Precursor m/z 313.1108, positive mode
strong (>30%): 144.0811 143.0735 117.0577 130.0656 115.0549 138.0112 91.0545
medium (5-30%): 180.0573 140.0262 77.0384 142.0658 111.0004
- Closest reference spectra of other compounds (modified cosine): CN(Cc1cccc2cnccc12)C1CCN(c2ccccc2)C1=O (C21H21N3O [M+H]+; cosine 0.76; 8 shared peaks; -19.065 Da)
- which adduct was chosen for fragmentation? [M+H-CH3OH]+
- Give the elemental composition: C19H21ClN2O2
- Major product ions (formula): 144.0811 C10H10N+; 143.0735 C10H9N+; 117.0577 C8H7N+
- What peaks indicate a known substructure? 91.0545 = benzyl/tropylium; 77.0384 = phenyl
- Contained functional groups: lactam; methoxy; aniline nitrogen; benzene ring; aryl chloride
- Putative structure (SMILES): N1(c2ccccc2Cl)CCCC(Nc2cccc(COC)c2)C1=O
- Instrument: Bruker timsTOF Pro 2
- CE: 60 eV
- CCS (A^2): 165.9
